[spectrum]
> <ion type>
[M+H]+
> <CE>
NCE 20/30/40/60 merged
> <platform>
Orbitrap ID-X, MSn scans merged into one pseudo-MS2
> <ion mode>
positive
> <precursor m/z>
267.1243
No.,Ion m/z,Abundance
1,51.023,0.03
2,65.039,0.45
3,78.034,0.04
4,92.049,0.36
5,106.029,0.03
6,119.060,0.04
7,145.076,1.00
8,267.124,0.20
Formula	C15H14N4O
Rdbe	11
Groups	amide, benzene ring, pyridine, imidazole
Smiles	CC(NC(=O)c1cccnc1)c1nc2ccccc2[nH]1
